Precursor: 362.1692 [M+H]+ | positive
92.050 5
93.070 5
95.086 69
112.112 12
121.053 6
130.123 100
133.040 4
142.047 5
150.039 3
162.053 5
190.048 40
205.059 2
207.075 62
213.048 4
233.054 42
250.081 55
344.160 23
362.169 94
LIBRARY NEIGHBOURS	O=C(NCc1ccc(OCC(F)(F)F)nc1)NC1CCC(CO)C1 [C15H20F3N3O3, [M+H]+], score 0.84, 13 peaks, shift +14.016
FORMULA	C16H22F3N3O3
SMILES	O=C(NCc1ccnc(OCC(F)(F)F)c1)NC1CCCCC1CO
INSTRUMENT	Bruker timsTOF Pro 2
COLLISION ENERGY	stepped 20/40/60 eV
CCS	179.7
